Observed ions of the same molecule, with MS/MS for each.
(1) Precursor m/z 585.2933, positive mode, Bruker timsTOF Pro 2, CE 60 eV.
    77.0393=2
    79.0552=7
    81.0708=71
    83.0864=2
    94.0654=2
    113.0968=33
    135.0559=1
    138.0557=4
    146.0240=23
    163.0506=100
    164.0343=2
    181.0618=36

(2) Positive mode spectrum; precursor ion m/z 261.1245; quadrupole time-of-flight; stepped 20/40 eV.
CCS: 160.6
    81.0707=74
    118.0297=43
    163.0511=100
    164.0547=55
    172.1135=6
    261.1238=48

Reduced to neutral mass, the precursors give 292.1430 from 585.2933 as [2M+H]+, 292.1434 from 261.1245 as [M+H-CH3OH]+.
Best-fit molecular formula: C15H20N2O4
Major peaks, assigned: from the [M+H-CH3OH]+ precursor, 172.1135 C12H14N+, 163.0511 C8H7N2O2+, 118.0297 C7H4NO+, 81.0707 C6H9+
Which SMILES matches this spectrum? COC1CCCCC1OC(=O)c1cccc(NC(N)=O)c1
Identity: 2-methoxycyclohexyl 3-(carbamoylamino)benzoate
